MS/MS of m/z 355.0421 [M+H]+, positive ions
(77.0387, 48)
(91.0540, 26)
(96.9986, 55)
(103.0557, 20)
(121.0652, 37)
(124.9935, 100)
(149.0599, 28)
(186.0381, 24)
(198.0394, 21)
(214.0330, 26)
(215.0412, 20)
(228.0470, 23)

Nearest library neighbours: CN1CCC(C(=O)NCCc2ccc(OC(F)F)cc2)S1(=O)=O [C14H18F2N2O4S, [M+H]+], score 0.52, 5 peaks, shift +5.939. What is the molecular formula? C14H14N2O5S2. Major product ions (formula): 149.0599 C9H9O2+, 124.9935 C5H3NOS+, 121.0652 C8H9O+, 96.9986 C4H3NS+, 77.0387 C6H5+. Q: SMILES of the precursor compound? Cc1cc(C(=O)O)cc(S(=O)(=O)Nc2ccsc2C(N)=O)c1C. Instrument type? Bruker timsTOF Pro 2. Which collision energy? 60 eV. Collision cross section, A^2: 174.9.
